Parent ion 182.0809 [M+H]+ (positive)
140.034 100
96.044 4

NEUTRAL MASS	181.0739
CANDIDATE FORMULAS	C7H13F2NS (-0.3 ppm), C9H11NO3 (-1.5 ppm), C4H12ClN5O (+3.2 ppm)
FORMULA	C9H11NO3
FRAGMENTS	140.034 C6H6NO3+; 96.044 C5H6NO+
SMILES	C(C)(C)Oc1cncc(C(=O)O)c1
NAME	5-Isopropoxynicotinic acid
INSTRUMENT	Orbitrap ID-X
COLLISION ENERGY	NCE 30
